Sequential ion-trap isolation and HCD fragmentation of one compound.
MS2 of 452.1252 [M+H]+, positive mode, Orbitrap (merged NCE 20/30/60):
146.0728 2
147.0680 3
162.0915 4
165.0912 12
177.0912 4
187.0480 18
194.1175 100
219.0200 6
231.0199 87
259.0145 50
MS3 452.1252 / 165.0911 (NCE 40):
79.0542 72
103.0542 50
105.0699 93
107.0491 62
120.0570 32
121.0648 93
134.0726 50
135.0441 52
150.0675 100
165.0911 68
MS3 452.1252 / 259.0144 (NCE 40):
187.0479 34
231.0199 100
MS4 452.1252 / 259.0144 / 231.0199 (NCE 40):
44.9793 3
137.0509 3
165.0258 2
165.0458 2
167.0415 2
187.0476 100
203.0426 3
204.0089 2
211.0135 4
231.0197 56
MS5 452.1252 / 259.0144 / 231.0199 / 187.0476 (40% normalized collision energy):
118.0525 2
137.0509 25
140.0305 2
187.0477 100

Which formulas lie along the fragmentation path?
C21H21F3N3O3S+, minus C11H8F3N3OS gives C10H13O2+
C21H21F3N3O3S+, minus C11H15NO2 gives C10H6F3N2OS+, minus CO gives C9H6F3N2S+, minus CS gives C8H6F3N2+
Which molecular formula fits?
C21H20F3N3O3S
Suggested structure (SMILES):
COc1cc2c(cc1OC)CN(C(=O)CSc1nc(C)cc(C(F)(F)F)c1C#N)CC2
